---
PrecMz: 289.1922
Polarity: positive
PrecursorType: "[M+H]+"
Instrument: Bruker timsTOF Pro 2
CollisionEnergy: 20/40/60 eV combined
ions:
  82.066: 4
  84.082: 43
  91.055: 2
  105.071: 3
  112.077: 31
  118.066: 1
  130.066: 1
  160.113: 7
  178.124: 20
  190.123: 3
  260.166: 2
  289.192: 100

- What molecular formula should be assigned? C17H24N2O2
- Structural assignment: CC1CN(C(=O)C2(C)CCNC2)CC(c2ccccc2)O1
